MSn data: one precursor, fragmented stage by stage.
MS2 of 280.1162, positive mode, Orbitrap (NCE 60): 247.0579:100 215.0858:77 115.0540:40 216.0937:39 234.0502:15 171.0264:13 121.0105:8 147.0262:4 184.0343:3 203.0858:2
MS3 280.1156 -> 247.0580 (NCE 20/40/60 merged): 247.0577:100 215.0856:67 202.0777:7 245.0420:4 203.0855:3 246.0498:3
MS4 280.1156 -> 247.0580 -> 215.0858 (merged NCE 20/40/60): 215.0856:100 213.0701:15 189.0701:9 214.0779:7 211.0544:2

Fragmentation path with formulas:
C18H18NS+ -(CH7N)-> C17H11S+ -(S)-> C17H11+
Q: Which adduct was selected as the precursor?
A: [M+H]+
Q: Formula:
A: C18H17NS
Q: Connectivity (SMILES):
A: CNCc1ccccc1Sc1cccc2ccccc12
Q: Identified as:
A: IFN alpha-IFNAR-IN-1
